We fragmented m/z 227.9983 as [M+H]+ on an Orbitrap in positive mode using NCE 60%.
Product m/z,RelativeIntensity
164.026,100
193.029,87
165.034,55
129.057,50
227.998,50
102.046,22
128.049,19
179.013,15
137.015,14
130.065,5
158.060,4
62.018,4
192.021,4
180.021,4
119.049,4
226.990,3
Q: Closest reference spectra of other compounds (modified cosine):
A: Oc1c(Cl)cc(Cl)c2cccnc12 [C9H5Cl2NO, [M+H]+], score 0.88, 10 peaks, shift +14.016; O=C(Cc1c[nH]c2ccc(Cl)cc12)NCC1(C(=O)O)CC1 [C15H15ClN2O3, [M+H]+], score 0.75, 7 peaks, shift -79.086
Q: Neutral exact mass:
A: 226.9905
Q: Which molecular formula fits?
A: C10H7Cl2NO
Q: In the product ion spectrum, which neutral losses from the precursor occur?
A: Cl (a chlorine radical) to 193.029
Q: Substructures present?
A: phenol; benzene ring; pyridine; aryl chloride
Q: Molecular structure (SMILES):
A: Cc1ccc2c(Cl)cc(Cl)c(O)c2n1
Q: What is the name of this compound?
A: Chlorquinaldol
